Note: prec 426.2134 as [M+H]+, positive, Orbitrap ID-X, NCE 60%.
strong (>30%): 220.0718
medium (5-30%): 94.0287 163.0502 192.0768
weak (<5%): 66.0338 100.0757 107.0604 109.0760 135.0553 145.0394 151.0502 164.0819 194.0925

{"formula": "C22H27N5O4", "smiles": "Cn1c(=O)c2cc(C(=O)Nc3ccc(CCN4CCOCC4)cc3)n(C)c2n(C)c1=O"}
